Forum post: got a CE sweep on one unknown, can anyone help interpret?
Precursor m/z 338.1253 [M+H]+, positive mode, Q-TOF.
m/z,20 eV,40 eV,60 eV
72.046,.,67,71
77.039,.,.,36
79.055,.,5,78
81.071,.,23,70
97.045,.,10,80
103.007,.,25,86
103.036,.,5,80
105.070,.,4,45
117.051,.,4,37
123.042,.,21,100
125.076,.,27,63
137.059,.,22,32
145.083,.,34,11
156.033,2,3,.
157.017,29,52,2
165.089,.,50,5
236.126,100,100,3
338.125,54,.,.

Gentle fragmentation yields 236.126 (C11H17F3NO+) as the main ion, while stronger fragmentation makes 123.042 (C5H6F3+) the main ion.
Fragments	236.126 C11H17F3NO+; 165.089 C8H12F3+; 157.017 C6H6ClN2O+; 145.083 C8H11F2+; 137.059 C6H8F3+; 125.076 C8H10F+; 123.042 C5H6F3+; 117.051 C6H7F2+
Formula	C14H19ClF3N3O
Smiles	C(Cn1cc(Cl)cn1)C(=O)NC1CCCCC1CC(F)(F)F
